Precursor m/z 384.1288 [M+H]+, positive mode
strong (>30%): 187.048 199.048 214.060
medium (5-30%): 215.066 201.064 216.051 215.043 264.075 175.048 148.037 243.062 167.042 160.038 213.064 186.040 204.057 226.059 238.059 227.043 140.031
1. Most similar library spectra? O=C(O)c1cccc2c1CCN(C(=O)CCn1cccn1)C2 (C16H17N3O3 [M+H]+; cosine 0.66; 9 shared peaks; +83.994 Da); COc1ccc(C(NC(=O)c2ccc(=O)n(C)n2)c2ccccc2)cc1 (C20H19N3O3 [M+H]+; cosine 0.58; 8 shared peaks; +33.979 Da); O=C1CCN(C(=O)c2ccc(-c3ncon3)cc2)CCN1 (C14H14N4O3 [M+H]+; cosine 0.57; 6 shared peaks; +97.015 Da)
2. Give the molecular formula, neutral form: C16H16F3N5O3
3. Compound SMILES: CC(=O)Nc1ccc(C(F)(F)F)cc1NC(=O)c1cn(C2CCOC2)nn1
4. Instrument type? Bruker timsTOF Pro 2
5. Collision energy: 60 eV
6. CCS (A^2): 181.3
